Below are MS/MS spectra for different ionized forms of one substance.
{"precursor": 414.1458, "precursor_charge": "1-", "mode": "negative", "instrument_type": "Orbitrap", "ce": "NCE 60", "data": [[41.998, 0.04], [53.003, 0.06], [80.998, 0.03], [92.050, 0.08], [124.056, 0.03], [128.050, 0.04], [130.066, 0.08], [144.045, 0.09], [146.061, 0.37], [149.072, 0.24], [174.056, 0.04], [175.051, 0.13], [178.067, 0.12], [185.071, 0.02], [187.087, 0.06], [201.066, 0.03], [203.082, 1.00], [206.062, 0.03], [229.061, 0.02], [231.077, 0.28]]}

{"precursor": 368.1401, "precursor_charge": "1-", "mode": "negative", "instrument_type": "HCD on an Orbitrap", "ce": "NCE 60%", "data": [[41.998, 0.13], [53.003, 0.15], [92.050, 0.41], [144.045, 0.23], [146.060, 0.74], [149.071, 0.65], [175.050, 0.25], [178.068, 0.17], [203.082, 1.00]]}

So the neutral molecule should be 369.1476 from 414.1458 as [M+HCOO]-, 369.1474 from 368.1401 as [M-H]-.
FORMULA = C20H20FN3O3
FRAGMENTS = from the [M-H]- precursor, 203.082 C11H11N2O2-, 175.050 C9H7N2O2-, 149.071 C8H9N2O-, 146.060 C9H8NO-, 92.050 C6H6N-
SMILES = CNC(=O)c1cccc(NC(=O)C2CC(=O)N(c3ccc(F)c(C)c3)C2)c1
